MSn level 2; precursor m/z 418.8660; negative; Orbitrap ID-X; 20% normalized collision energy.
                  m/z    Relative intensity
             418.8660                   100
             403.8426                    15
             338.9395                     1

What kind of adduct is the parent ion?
[M-H]-
Suggest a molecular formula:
C12H9BrN2O2S4
Composition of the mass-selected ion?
C12H8BrN2O2S4-
Which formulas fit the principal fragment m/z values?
403.8426 C11H5BrN2O2S4-
Neutral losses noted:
CH3 (a methyl radical) to 403.8426
Q: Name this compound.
Cyto6H6
Structure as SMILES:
c1(S(=O)(=O)Nc2ccc3nc(SC)sc3c2)ccc(Br)s1
